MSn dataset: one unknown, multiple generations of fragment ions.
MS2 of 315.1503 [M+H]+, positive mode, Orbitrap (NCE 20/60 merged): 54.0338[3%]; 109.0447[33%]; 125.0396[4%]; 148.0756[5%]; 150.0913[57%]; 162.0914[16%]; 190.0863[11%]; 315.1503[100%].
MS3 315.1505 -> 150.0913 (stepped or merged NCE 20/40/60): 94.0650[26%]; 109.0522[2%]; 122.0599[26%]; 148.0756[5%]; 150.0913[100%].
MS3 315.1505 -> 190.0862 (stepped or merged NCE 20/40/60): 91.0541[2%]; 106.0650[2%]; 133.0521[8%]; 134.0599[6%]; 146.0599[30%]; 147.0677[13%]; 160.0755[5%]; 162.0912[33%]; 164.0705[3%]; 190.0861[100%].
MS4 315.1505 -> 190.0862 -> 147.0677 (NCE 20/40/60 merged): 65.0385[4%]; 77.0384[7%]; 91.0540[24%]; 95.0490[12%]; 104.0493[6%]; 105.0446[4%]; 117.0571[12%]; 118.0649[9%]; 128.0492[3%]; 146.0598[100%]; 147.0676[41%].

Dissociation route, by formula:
C18H20FN2O2+ -(C9H8FNO)-> C9H12NO+
C18H20FN2O2+ -(C7H8FN)-> C11H12NO2+ -(C2H3O)-> C9H9NO+
What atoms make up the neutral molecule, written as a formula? C18H19FN2O2. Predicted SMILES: O=C(COc1ccnc2c1CCCC2)NCc1ccccc1F.
